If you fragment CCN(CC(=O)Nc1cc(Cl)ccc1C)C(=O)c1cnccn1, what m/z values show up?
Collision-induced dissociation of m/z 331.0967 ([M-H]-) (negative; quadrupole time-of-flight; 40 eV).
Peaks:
```
140.0273/1.00 C7H7ClN-
79.0300/0.88 C4H3N2-
222.0204/0.33 C10H7ClN2O2-
135.0438/0.25
136.0877/0.20 C7H10N3-
134.0363/0.16 C6H4N3O-
150.0675/0.15 C7H8N3O-
162.0680/0.08 C8H8N3O-
```
CCS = 188.7
